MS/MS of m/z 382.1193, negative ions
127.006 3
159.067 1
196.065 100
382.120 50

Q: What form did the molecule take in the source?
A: [M-H]-
Q: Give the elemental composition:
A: C18H18ClN7O
Q: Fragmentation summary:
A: 196.065 C9H11ClN3-, 127.006 C5H4ClN2-
Q: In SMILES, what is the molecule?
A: O=C(Nc1ccc(-n2cccn2)nc1)N1CCN(c2ccncc2Cl)CC1
Q: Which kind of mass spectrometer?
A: Bruker timsTOF Pro 2
Q: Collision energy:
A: 20 eV
Q: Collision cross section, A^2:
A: 197.7
